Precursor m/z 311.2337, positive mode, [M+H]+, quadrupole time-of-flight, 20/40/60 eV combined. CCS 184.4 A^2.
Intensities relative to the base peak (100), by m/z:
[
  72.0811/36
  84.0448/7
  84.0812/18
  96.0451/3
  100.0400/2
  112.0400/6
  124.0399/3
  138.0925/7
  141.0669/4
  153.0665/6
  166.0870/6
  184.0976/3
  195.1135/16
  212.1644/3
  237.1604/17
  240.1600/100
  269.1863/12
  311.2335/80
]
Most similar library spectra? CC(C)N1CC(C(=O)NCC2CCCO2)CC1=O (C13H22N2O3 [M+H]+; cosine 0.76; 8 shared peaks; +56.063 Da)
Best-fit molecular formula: C17H30N2O3
Does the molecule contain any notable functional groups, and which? amide, lactam, piperidine
In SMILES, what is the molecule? O=C1CC(C(=O)N2CCC(OCC(C)C)CC2)CN1C(C)C
